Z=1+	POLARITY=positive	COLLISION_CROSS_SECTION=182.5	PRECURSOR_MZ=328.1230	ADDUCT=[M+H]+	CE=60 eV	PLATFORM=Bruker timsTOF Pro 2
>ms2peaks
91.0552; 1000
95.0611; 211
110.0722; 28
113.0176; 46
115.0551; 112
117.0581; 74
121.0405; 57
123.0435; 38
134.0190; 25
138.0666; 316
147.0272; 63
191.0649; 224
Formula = C16H17N5OS
Smiles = Cc1n[nH]c(C)c1NC(=O)Nc1ncc(Cc2ccccc2)s1
Name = 1-(5-benzyl-1,3-thiazol-2-yl)-3-(3,5-dimethyl-1H-pyrazol-4-yl)urea
